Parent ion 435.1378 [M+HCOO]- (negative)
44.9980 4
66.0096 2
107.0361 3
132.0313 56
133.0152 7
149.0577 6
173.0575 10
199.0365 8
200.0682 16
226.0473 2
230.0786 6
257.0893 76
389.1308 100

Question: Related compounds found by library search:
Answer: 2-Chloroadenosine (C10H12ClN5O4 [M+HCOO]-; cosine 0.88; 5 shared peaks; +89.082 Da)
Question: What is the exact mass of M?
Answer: 390.1400
Question: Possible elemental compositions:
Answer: C15H18N8O5 (-1.1 ppm), C13H27ClN2O9 (-2.3 ppm), C14H22N4O9 (+2.4 ppm); 66 CHNOPSFCl formulas within 5 ppm
Question: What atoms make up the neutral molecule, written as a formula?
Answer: C15H18N8O5
Question: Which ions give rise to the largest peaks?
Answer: 389.1308 C15H17N8O5-; 132.0313 C5H2N5-
Question: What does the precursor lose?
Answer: CH2O2 (formic acid from the adduct) to 389.1308
Question: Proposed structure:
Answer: CNC(=O)c1cnn(-c2nc(N)c3ncn(C4OC(CO)C(O)C4O)c3n2)c1
Question: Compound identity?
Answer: Regadenoson
Question: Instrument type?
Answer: Orbitrap ID-X
Question: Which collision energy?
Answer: stepped or merged NCE 15/20/60
